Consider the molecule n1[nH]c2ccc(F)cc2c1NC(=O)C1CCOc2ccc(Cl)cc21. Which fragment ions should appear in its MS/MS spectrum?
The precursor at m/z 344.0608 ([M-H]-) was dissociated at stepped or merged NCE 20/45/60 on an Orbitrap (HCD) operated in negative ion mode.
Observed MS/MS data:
Large: 150.0466 [C7H5FN3-] / 176.0259 / 344.0601 [C17H12ClFN3O2-]
Medium: 120.0248 [C7H3FN-] / 167.0262 / 193.0054 [C10H6ClO2-]
Small: 95.0296
